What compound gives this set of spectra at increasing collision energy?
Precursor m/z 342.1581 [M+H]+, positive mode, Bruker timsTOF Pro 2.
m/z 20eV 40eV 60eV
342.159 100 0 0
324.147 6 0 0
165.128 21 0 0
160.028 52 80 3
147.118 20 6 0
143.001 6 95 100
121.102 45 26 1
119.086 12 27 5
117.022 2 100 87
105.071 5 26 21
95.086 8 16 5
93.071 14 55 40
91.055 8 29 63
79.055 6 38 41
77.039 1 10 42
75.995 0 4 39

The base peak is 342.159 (C16H25ClN3O3+) when the collision energy is low and 143.001 (C5H4ClN2O+) when it is high.
1. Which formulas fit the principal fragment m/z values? 165.128 C11H17O+, 160.028 C5H7ClN3O+, 147.118 C11H15+, 143.001 C5H4ClN2O+, 121.102 C9H13+, 119.086 C9H11+, 117.022 C4H6ClN2+, 105.071 C8H9+
2. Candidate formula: C16H24ClN3O3
3. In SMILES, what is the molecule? Cn1ncc(Cl)c1C(=O)NC(C1CCOCC1)C1(CO)CCC1
